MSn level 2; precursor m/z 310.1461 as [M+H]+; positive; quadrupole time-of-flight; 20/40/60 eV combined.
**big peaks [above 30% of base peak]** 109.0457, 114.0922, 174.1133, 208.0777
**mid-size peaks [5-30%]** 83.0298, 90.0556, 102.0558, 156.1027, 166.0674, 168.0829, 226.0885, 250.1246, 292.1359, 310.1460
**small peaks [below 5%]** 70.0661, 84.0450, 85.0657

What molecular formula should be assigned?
C16H20FNO4
What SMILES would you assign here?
O=C(O)CCN(C(=O)Cc1ccccc1F)C1CCOCC1
